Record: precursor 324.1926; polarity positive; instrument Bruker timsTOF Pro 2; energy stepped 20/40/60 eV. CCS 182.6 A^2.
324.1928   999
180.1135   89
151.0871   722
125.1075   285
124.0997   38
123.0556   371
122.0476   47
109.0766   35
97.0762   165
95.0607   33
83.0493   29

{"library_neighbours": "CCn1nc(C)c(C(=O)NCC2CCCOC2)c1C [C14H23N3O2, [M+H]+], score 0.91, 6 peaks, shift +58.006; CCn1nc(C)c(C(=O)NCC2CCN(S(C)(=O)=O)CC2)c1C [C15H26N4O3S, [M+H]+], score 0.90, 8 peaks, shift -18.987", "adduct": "[M+H]+", "neutral_mass": "323.1845", "formula": "C16H25N3O4", "smiles": "C1(C(CNC(=O)c2c(C)nn(CC)c2C)C(=O)O)CCOCC1"}
